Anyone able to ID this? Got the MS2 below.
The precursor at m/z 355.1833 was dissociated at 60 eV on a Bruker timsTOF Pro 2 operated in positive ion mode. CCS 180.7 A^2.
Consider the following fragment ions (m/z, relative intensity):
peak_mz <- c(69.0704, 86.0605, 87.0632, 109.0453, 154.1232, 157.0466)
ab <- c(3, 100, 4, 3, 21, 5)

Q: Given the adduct [M+H]+, what is the neutral mass? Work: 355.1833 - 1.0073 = 354.1760 Da.
Formula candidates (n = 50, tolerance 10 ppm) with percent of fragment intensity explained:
C18H24F2N2O3 +1.5 ppm, 97%
C14H23FN8S +2.8 ppm, 97%
C21H23FN2O2 +4.7 ppm, 97%
C16H21F3N6 -5.5 ppm, 97%
C11H21F3N8O2 +5.8 ppm, 97%
No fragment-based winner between C18H24F2N2O3 and C16H21F3N6; C18H24F2N2O3 is assigned (+1.5 ppm, RDBE 7).
Annotated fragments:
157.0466 C8H7F2O+, loss of C10H18N2O2
154.1232 C9H16NO+, loss of C9H9F2NO2
109.0453 C7H6F+, loss of C11H19FN2O3
86.0605 C4H8NO+, loss of C14H17F2NO2
Each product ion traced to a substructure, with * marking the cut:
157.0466 *Cc1cccc(OC(F)F)c1
154.1232 *C1COCCN1C1CCCC1
86.0605 *C1COCCN1*
The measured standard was 4-cyclopentyl-N-{[3-(difluoromethoxy)phenyl]methyl}morpholine-3-carboxamide (C18H24F2N2O3), SMILES O=C(NCc1cccc(OC(F)F)c1)C1COCCN1C1CCCC1.
